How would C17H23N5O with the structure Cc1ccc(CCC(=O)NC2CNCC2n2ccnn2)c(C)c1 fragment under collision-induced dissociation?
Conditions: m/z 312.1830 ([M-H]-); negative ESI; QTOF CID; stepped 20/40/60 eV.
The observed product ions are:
81.046 | 24; 122.073 | 20; 124.088 | 100; 157.067 | 18; 159.082 | 16; 312.183 | 27
Ion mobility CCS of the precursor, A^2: 179.5
